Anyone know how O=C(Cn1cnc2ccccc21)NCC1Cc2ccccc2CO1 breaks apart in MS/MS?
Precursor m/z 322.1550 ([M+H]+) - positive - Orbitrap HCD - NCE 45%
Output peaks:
|m/z|rel_int (%)|
|-----|-----|
|105.070|75|
|117.070|24|
|119.060|100|
|129.070|44|
|131.060|95|
|131.085|16|
|146.096|14|
|158.096|5|
|159.055|12|
|188.082|8|
|218.093|55|
|322.155|88|
